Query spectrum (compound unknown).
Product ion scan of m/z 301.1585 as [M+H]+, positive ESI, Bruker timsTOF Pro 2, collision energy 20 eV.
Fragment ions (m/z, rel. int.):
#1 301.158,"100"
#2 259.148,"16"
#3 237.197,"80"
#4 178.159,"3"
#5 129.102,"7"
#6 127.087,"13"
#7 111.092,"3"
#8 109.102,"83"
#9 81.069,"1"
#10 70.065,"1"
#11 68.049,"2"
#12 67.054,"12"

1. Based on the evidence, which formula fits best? C14H24N2O3S
2. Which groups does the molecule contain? amide; sulfonamide; pyrrolidine
3. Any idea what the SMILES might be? CC(=O)NC1CCN(S(=O)(=O)CC23CCC(CC2)C3)C1
